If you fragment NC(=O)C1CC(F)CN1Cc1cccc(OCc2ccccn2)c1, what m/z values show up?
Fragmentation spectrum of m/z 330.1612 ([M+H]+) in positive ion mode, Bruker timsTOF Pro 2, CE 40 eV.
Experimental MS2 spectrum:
tall, 30-100%: 170.0973, 198.0919 | medium, 5-30%: 92.0501, 168.0818, 180.0815, 183.0689, 196.0768 | short, 0-5%: 93.0576, 154.0662, 155.0738, 169.0887, 181.0889
